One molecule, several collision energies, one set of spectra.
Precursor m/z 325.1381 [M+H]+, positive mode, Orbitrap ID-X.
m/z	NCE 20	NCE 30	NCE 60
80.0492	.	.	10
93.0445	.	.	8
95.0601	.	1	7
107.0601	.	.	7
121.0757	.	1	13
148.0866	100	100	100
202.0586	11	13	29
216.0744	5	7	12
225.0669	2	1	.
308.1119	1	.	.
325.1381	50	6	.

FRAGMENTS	216.0744 C9H9F3N3+, 202.0586 C8H7F3N3+, 148.0866 C8H10N3+, 121.0757 C7H9N2+
FORMULA	C14H15F3N6
SMILES	C(F)(F)(F)c1ccnc(N(C)C2CN(c3ccc(C)nn3)C2)n1
